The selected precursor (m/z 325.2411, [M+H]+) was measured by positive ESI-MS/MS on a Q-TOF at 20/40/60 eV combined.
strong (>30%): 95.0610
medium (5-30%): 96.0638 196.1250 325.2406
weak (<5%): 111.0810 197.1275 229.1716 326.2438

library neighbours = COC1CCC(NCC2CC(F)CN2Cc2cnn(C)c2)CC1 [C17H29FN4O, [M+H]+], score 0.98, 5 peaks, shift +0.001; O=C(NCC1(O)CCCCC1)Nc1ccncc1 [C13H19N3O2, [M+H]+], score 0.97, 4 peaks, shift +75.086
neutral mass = 324.2325
candidate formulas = C16H34ClFN2O (-1.7 ppm), C19H33ClN2 (+1.8 ppm), C17H29FN4O (+4.0 ppm); 11 CHNOPSFCl formulas within 10 ppm
formula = C17H29FN4O
fragments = 196.1250 C10H15FN3+
groups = secondary amine, tertiary amine, pyrrolidine, pyrazole
smiles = CC1CC(NCC2CC(F)CN2Cc2cnn(C)c2)CC(C)O1
